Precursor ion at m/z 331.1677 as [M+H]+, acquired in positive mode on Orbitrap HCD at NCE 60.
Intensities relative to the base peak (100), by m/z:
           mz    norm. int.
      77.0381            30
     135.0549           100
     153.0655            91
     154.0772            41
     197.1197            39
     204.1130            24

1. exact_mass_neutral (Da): 330.1604
2. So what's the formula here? C16H19FN6O
3. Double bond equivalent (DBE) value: 10
4. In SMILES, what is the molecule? Cc1ncnc(N2CCN(C(=O)c3cc(C4CC4)[nH]n3)CC2)c1F
